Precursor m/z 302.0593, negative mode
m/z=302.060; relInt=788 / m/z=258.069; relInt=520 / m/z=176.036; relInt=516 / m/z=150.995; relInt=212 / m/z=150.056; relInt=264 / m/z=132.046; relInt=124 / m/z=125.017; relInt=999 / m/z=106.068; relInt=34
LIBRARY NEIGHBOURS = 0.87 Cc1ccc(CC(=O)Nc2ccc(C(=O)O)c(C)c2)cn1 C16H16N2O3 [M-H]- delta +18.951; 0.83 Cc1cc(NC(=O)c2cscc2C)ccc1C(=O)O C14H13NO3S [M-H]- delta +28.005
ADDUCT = [M-H]-
FORMULA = C16H14ClNO3
PRECURSOR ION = C16H13ClNO3-
FRAGMENTS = 258.069 C15H13ClNO-, 176.036 C9H6NO3-, 150.995 C8H4ClO-, 150.056 C8H8NO2-, 125.017 C7H6Cl-
SMILES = Cc1ccc(C(=O)O)cc1NC(=O)Cc1cccc(Cl)c1
INSTRUMENT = Bruker timsTOF Pro 2
COLLISION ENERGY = 20/40/60 eV combined
CCS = 172.7
